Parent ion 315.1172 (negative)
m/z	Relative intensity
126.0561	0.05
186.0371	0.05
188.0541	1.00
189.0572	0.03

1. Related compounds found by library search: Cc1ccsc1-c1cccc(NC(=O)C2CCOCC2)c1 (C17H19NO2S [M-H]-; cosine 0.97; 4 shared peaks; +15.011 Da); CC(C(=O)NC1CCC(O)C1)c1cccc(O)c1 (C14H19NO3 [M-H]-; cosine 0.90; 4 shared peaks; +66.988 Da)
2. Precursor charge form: [M-H]-
3. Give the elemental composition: C17H20N2O2S
4. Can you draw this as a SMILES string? CNC(=O)CCCC(=O)Nc1cccc(-c2sccc2C)c1
5. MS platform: Bruker timsTOF Pro 2
6. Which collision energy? stepped 20/40/60 eV
7. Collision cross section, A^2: 191.6
